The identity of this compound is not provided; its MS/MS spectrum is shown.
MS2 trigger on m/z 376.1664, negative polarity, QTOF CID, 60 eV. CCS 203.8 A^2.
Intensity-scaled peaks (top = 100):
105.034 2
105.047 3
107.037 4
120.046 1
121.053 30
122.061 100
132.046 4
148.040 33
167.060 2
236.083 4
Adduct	[M-H]-
Neutral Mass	377.1739
Precursor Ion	C22H22N3O3-
Fragments	236.083 C14H10N3O-, 148.040 C8H6NO2-, 132.046 C8H6NO-, 122.061 C7H8NO-, 121.053 C7H7NO-, 107.037 C6H5NO-, 105.047 C6H5N2-
Formula	C22H23N3O3
Rdbe	13
Smiles	Cc1ccc(NC(=O)C2CCOC2c2cnn(Cc3ccccc3)c2)c(O)c1
